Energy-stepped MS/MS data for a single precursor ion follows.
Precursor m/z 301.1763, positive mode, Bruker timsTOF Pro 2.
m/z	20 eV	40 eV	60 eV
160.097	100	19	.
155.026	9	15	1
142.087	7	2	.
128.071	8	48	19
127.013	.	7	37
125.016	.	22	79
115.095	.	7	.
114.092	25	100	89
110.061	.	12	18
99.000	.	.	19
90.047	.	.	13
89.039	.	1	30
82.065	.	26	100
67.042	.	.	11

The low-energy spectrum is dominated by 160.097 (C7H14NO3+), the high-energy spectrum by 82.065 (C5H8N+).
adduct: [M+H]+
fragments: 160.097 C7H14NO3+; 128.071 C6H10NO2+; 114.092 C6H12NO+; 110.061 C6H8NO+; 82.065 C5H8N+; 67.042 C4H5N+
formula: C14H24N2O5
smiles: COCC1(C(=O)O)CCCN1C(=O)CNC(=O)C(C)(C)C
name: 1-[2-(2,2-dimethylpropanamido)acetyl]-2-(methoxymethyl)pyrrolidine-2-carboxylic acid
